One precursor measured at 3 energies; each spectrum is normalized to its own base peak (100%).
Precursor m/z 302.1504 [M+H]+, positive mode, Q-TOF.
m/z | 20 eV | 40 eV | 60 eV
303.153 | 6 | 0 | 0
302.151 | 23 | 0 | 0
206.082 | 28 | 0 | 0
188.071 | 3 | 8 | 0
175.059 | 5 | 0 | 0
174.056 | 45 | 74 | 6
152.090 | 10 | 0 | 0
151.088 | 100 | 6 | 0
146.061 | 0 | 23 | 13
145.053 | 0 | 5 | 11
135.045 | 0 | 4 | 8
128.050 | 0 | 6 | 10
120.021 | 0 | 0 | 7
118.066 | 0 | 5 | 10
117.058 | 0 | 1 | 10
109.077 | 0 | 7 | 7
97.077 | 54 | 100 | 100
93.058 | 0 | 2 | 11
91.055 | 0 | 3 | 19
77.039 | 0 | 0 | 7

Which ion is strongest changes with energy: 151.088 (C8H11N2O+) at the low end, 97.077 (C5H9N2+) at the high end.
fragments: 206.082 C11H12NO3+; 174.056 C10H8NO2+; 151.088 C8H11N2O+; 146.061 C9H8NO+; 145.053 C9H7NO+; 118.066 C8H8N+; 117.058 C8H7N+; 97.077 C5H9N2+
formula: C16H19N3O3
smiles: COC(=O)c1cccc(NC(=O)CCn2nc(C)cc2C)c1
